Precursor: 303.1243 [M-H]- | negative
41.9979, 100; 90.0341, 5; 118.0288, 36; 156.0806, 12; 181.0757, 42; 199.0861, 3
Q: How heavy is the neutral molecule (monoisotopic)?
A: 304.1324
Q: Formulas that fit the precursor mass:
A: C10H20N6O3S (-0.6 ppm), C18H24S2 (-1.2 ppm), C17H20O5 (+1.7 ppm), C18H16N4O (-2.7 ppm), C15H25FOS2 (-5.0 ppm); 18 CHNOPSFCl formulas within 5 ppm
Q: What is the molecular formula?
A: C18H16N4O
Q: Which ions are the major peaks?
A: 181.0757 C12H9N2-, 156.0806 C11H10N-, 41.9979 CNO-
Q: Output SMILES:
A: C(=O)(NN=Cc1cccnc1)c1cc2cc(C)ccc2nc1C
Q: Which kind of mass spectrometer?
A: Orbitrap ID-X
Q: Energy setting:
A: NCE 60
